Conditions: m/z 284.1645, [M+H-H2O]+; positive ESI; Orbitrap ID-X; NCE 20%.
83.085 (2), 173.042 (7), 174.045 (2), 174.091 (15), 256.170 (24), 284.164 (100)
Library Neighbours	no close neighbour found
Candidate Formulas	C18H23NO3 (0.0 ppm), C9H25FN5O3P (-0.4 ppm), C12H24N5O2P (+3.4 ppm); 11 CHNOPSFCl formulas within 5 ppm
Formula	C18H23NO3
Precursor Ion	C18H22NO2+
Smiles	O=C(O)C1CCCCC1C(=O)Nc1cccc2c1CCCC2
